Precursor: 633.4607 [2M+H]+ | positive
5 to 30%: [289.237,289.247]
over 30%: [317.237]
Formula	C18H28N4O
Fragments	289.237 C17H29N4+
Smiles	CN(Cc1nncn1C)C(=O)C12CC3CC(C)(CC(C)(C3)C1)C2
Instrument	Bruker timsTOF Pro 2
Collision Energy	40 eV
Ccs	246.1
